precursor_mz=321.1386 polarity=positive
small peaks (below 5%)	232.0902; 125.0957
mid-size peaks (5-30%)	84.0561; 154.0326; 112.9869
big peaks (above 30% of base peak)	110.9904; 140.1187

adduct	[M+H]+
candidate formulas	C9H19F3N4O5 (+1.8 ppm), C15H20N4O2S (+2.0 ppm), C16H21N2O3P (+7.3 ppm); 47 CHNOPSFCl formulas within 10 ppm
formula	C15H20N4O2S
groups	amide, thiophene, pyrazole
smiles	CC(NC(=O)c1cccs1)C(=O)Nc1cc(C(C)(C)C)n[nH]1
instrument	Bruker timsTOF Pro 2
collision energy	40 eV
ccs	182.7
